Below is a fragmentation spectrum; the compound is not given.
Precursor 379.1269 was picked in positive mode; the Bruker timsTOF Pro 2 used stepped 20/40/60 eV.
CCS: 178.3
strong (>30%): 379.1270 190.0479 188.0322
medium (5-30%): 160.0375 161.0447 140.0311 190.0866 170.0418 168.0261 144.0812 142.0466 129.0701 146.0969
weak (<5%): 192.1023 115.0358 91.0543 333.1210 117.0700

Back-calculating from [M+H]+, 379.1269 - 1.0073 yields a neutral mass of 378.1196 Da.
formula_candidates=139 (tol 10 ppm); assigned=C19H17F3N2O3; error=+1.3 ppm; rdbe=11
Explained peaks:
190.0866 C11H12NO2+, loss of C8H6F3NO
190.0479 C8H7F3NO+, loss of C11H11NO2
188.0322 C8H5F3NO+, loss of C11H13NO2
168.0261 C8H4F2NO+, loss of C11H14FNO2
161.0447 C7H6F3N+, loss of C12H12NO3
160.0375 C7H5F3N+, loss of C12H13NO3
144.0812 C10H10N+, loss of C9H8F3NO3
142.0466 C7H6F2N+, loss of C12H12FNO3
140.0311 C7H4F2N+, loss of C12H14FNO3
Observed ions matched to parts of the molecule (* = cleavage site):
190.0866 *N1C(C(=O)O)CCC1c1ccccc1
190.0479 *C(=O)c1ccc(C(F)(F)F)nc1C
188.0322 *C(=O)c1ccc(C(F)(F)F)nc1C
161.0447 *c1ccc(C(F)(F)F)nc1C
Pretty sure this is Cc1nc(C(F)(F)F)ccc1C(=O)N1C(C(=O)O)CCC1c1ccccc1 - formula checks out as C19H17F3N2O3.
